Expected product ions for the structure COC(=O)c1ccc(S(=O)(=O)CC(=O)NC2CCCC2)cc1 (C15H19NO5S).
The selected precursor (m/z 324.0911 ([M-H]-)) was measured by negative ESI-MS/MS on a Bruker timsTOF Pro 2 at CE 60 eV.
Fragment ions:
>30% at m/z 90.047 [C7H6-],134.037 [C8H6O2-].
5-30% at m/z 159.103.
<5% at m/z 92.027 [C6H4O-],120.021 [C7H4O2-],126.093 [C7H12NO-],135.036 [C4H9NO2S-].
CCS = 181.4
